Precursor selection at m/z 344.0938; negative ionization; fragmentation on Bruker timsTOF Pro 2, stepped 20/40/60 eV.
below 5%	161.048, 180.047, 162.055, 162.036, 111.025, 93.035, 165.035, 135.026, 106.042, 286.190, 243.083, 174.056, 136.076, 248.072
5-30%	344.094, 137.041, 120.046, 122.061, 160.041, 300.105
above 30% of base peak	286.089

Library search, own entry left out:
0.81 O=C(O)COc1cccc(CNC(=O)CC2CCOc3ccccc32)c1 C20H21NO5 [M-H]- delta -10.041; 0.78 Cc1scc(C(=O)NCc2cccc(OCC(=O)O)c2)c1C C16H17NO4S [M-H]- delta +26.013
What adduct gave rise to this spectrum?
[M-H]-
Suggest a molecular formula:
C18H16FNO5
For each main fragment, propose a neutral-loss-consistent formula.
286.089 C16H13FNO3-, 137.041 C8H6FO-, 120.046 C7H6NO-
Title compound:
2-(3-{[(7-fluoro-2,3-dihydro-1-benzofuran-2-yl)formamido]methyl}phenoxy)acetic acid
Write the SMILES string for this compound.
O=C(O)COc1cccc(CNC(=O)C2Cc3cccc(F)c3O2)c1
